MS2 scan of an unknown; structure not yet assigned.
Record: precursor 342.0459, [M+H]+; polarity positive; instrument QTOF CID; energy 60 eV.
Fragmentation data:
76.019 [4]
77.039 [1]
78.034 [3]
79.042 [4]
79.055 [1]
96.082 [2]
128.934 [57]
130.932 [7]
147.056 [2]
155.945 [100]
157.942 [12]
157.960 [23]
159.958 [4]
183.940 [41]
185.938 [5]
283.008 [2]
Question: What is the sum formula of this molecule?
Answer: C13H16BrN3O3
Question: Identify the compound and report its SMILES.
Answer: NC(=O)CC1(O)CCCN(C(=O)c2ccncc2Br)C1
